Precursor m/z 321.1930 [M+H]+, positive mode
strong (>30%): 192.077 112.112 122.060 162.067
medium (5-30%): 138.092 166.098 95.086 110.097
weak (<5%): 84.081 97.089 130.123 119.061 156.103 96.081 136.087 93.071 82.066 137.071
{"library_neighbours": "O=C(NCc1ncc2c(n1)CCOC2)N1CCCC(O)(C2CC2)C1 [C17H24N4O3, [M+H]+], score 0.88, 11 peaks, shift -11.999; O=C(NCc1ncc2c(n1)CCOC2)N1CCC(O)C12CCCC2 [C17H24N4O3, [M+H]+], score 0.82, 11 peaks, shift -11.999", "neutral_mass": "320.1848", "formula": "C16H24N4O3", "smiles": "c1(CNC(=O)N2CCCC2C(C)(C)O)ncc2c(n1)CCOC2", "instrument": "Bruker timsTOF Pro 2", "collision_energy": "40 eV", "ccs": "177.3"}
